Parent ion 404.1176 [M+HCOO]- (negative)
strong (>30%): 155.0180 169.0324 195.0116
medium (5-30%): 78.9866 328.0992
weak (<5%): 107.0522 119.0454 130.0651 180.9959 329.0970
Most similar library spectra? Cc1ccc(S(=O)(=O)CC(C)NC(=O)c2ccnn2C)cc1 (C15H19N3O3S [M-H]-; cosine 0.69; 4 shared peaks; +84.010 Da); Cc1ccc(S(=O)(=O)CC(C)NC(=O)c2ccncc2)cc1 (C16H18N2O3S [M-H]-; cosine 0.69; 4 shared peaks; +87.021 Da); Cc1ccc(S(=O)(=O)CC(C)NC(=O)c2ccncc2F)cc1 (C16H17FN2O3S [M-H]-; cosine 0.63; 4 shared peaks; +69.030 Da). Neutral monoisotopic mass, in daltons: 359.1191. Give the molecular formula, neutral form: C19H21NO4S. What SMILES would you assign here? CS(=O)(=O)c1ccccc1CC(=O)N1CCc2ccccc2C1CO. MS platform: Bruker timsTOF Pro 2. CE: 40 eV. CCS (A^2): 191.8.
